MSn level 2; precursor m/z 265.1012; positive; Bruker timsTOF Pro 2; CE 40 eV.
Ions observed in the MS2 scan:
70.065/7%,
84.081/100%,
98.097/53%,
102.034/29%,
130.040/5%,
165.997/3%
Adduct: [M+H]+
Formula: C13H16N2O2S
Smiles: CC1CCCN(S(=O)(=O)c2cccc(C#N)c2)C1
